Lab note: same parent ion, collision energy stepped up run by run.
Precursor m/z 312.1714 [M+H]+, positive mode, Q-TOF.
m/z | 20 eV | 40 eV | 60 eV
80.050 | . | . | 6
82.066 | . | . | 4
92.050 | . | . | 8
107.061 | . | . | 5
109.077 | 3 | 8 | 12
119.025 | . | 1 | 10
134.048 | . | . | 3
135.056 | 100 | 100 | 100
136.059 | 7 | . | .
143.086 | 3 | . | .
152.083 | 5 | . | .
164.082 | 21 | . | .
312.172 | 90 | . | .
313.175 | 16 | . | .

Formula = C18H21N3O2
Smiles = Cc1ccc(NC(=O)NCC2CCOC2c2ccccc2)cn1
